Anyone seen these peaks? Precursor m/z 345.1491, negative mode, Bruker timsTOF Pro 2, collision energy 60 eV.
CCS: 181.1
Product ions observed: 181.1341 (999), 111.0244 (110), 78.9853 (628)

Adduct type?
[M+HCOO]-
Candidate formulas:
C14H24N2O3S (+0.4 ppm), C13H26ClFO4 (+1.8 ppm), C11H25FN2O4S (-3.4 ppm); 31 CHNOPSFCl formulas within 10 ppm
What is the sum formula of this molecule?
C14H24N2O3S
Q: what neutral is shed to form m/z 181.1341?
C5H8O4S
Name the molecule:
N-[(1-cyclopropylcyclobutyl)methyl]-2-(1,1-dioxo-1lambda6-thiomorpholin-4-yl)acetamide
Q: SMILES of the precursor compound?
O=C(CN1CCS(=O)(=O)CC1)NCC1(C2CC2)CCC1
